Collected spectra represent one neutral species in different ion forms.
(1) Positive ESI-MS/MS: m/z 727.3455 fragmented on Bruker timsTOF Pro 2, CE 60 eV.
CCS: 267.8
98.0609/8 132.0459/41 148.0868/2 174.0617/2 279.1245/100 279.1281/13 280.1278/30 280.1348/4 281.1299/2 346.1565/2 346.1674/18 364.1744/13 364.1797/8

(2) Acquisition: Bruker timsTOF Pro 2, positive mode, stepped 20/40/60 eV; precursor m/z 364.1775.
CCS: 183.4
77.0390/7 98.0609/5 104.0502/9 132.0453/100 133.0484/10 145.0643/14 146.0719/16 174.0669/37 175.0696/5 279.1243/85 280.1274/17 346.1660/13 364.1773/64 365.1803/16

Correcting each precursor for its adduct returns 363.1691 from 727.3455 as [2M+H]+, 363.1702 from 364.1775 as [M+H]+.
1. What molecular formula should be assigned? C20H21N5O2
2. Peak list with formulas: from the [M+H]+ precursor, 279.1243 C16H15N4O+, 174.0669 C9H8N3O+, 146.0719 C8H8N3+, 145.0643 C10H9O+, 132.0453 C8H6NO+
3. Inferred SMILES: Cc1nn(C)c2ncc(C(=O)Nc3cccc(CN4CCCC4=O)c3)cc12
